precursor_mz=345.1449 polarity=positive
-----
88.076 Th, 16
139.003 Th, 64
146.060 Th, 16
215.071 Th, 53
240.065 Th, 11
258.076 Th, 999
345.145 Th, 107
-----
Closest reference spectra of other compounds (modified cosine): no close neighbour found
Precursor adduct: [M+H]+
Possible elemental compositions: C18H20N2O5 (+1.2 ppm), C12H22F2N2O7 (-5.5 ppm), C9H25N6O4PS (-5.6 ppm), C14H26ClFO6 (-7.5 ppm), C16H19F3N2O3 (+8.3 ppm); 72 CHNOPSFCl formulas within 10 ppm
Anyone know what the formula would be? C18H20N2O5
Fragmentation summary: 258.076 C14H12NO4+; 139.003 C6H3O4+
Substructures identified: carboxylic acid; amide; tertiary amine; benzene ring; morpholine; furan
Putative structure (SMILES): O=C(O)c1coc(C(=O)NCC(c2ccccc2)N2CCOCC2)c1
Instrument: Bruker timsTOF Pro 2
Which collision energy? 20 eV
Collision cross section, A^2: 183.9
